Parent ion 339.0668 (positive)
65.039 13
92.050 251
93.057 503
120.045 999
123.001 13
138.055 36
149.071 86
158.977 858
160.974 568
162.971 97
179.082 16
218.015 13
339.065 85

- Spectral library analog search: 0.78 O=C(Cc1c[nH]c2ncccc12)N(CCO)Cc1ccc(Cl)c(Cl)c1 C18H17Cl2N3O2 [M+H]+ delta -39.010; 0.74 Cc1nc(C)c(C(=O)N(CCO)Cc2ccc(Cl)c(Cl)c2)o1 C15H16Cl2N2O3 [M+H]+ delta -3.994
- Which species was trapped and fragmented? [M+H]+
- Neutral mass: 338.0589
- Possible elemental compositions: C10H5F3N10O (-1.4 ppm), C16H16Cl2N2O2 (+1.9 ppm), C12H8F6N4O (-2.1 ppm), C10H16ClF4N2O2P (+6.3 ppm), C10H10F4N6OS (+6.6 ppm); 125 CHNOPSFCl formulas within 10 ppm
- Suggest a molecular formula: C16H16Cl2N2O2
- Composition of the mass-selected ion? C16H17Cl2N2O2+
- Candidate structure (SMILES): O=C(Cc1cccnc1)N(CCO)Cc1ccc(Cl)c(Cl)c1
- Which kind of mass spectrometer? Bruker timsTOF Pro 2
- CE: 40 eV
- CCS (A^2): 177.2
